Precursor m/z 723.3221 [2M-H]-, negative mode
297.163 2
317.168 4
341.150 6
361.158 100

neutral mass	362.1642
formula	C19H23FN2O4
fragments	341.150 C19H21N2O4-
smiles	O=C(Nc1cccc(C(=O)N2CCC(F)(C(=O)O)C2)c1)C1CCCCC1
instrument	Bruker timsTOF Pro 2
collision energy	40 eV
ccs	265.7
